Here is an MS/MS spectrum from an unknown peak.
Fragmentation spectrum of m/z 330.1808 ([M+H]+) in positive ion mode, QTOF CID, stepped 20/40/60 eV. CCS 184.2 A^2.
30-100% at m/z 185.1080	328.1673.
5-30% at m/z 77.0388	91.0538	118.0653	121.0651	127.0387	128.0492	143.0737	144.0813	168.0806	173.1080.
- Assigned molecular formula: C18H23N3O3
- Output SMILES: Cc1[nH]ncc1C(=O)N1CCC(OCc2ccccc2OC)CC1
